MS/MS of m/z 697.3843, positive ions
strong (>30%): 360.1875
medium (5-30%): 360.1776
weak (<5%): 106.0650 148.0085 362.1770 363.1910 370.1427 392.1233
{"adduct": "[2M+Na]+", "formula": "C15H26F3N3O2", "smiles": "O=C(NCC1CCN(CC(F)(F)F)CC1)N1CCCC(CO)C1", "instrument": "Bruker timsTOF Pro 2", "collision_energy": "60 eV", "ccs": "249.3"}
